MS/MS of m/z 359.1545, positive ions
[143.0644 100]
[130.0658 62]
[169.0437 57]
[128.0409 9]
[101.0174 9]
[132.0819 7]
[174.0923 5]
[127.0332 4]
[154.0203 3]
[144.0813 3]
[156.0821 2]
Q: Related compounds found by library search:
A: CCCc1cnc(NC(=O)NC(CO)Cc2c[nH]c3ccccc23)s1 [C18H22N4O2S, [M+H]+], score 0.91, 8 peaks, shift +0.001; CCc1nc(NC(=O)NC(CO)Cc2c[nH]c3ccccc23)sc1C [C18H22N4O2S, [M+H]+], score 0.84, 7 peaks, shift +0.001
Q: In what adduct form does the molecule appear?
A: [M+H]+
Q: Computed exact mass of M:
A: 358.1463
Q: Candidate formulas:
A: C18H22N4O2S (+2.4 ppm), C15H26N4O2S2 (-7.0 ppm), C15H18N8O3 (-8.3 ppm), C16H21F3N4S (+9.3 ppm), C13H27ClN2O7 (-9.6 ppm); 77 CHNOPSFCl formulas within 10 ppm
Q: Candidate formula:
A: C18H22N4O2S
Q: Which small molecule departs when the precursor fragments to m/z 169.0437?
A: C11H14N2O
Q: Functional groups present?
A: alcohol; urea; benzene ring; indole; thiazole
Q: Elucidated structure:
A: CC(C)c1cnc(NC(=O)NC(CO)Cc2c[nH]c3ccccc23)s1
Q: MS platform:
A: Bruker timsTOF Pro 2
Q: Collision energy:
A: 40 eV
Q: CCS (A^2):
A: 182.6
